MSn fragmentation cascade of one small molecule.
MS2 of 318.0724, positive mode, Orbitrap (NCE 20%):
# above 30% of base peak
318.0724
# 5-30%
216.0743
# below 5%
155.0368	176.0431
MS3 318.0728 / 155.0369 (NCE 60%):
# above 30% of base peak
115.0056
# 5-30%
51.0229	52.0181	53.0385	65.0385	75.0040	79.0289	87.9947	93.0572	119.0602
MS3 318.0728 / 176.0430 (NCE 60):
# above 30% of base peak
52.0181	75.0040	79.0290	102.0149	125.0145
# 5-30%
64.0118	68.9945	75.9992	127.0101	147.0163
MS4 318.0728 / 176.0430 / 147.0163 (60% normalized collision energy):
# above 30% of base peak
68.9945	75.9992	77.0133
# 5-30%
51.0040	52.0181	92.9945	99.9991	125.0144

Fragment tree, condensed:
C12H12ClF3N5+, minus C5H4F3N3 gives C7H8ClN2+
C12H12ClF3N5+, minus C6H7ClN2 gives C6H5F3N3+, minus CH3N gives C5H2F3N2+
{"adduct": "[M+H]+", "formula": "C12H11ClF3N5", "smiles": "FC(F)(F)c1cc(N2CC(Cn3cc(Cl)cn3)C2)ncn1"}
